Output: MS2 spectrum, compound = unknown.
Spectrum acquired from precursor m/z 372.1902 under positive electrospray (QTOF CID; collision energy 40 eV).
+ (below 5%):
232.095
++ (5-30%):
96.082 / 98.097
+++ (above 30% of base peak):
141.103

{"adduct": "[M+H]+", "formula": "C18H24F3N3O2", "smiles": "O=C(NCC1CCCNC1)N1CCOC(c2ccc(C(F)(F)F)cc2)C1"}
